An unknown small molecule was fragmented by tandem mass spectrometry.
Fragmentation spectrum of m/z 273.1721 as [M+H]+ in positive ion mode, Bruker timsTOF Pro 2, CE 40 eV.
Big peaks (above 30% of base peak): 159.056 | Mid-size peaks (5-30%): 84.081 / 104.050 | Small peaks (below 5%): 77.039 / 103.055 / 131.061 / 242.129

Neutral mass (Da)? 272.1637. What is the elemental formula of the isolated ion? C15H21N4O+. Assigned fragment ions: 242.129 C14H16N3O+, 159.056 C9H7N2O+, 131.061 C8H7N2+, 84.081 C5H10N+. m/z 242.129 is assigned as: C14H16N3O+. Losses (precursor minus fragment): CH5N (methylamine) to 242.129. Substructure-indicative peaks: 84.081 = tetrahydropyridinium (piperidine type). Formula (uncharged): C15H20N4O. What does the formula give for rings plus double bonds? 8. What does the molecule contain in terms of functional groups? amide, secondary amine, benzene ring, piperidine, pyrazole. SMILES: c1cc(C)cc2c(C(=O)N3CCCC(NC)C3)n[nH]c12.
